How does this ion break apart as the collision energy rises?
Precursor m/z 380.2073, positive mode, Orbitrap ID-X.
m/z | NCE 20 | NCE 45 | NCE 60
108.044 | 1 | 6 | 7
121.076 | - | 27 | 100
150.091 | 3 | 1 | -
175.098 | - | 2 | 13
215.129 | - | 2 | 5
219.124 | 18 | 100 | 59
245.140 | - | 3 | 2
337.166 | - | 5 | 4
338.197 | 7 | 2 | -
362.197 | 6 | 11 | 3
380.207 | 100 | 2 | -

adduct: [M+H]+
fragments: 362.197 C21H24N5O+; 219.124 C11H15N4O+; 175.098 C9H11N4+
formula: C21H25N5O2
smiles: CC(=O)c1ccc(N2CCN(C(=O)c3cc(N4CCCC4)ncn3)CC2)cc1
